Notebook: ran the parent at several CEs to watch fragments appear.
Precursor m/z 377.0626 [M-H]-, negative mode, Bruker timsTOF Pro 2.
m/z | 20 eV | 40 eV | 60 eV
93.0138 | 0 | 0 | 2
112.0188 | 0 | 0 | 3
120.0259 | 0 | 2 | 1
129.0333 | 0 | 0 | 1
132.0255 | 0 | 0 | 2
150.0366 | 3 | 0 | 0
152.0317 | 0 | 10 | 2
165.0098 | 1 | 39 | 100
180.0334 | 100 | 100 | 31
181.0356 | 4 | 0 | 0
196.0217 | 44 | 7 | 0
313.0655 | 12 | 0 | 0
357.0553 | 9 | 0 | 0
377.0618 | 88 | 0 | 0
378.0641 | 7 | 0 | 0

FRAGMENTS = 313.0655 C16H11ClFN4-; 196.0217 C9H4F2NO2-; 180.0334 C8H7ClN3-; 152.0317 C8H4F2N-
FORMULA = C17H13ClF2N4O2
SMILES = Cn1c(NC(=O)CNC(=O)c2ccc(F)cc2F)nc2cc(Cl)ccc21
